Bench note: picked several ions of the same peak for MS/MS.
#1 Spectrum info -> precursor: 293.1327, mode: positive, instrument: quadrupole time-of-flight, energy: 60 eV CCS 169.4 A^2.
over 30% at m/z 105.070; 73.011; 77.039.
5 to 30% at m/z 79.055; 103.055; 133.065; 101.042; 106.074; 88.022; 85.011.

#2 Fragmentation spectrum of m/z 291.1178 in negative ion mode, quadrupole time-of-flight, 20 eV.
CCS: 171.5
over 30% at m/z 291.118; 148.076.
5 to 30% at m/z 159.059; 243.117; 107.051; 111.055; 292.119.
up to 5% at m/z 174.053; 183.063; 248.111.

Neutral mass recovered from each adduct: 292.1254 from 293.1327 as [M+H]+, 292.1251 from 291.1178 as [M-H]-.
Q: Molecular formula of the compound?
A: C15H20N2O2S
Q: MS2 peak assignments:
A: from the [M-H]- precursor, 248.111 C14H18NOS-; 159.059 C6H11N2OS-; 148.076 C9H10NO-; 111.055 C5H7N2O-; 107.051 C7H7O-
Q: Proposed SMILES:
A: CSC1(CNC(=O)NC2COc3ccccc3C2)CC1
Q: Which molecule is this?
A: 1-(3,4-dihydro-2H-1-benzopyran-3-yl)-3-{[1-(methylsulfanyl)cyclopropyl]methyl}urea
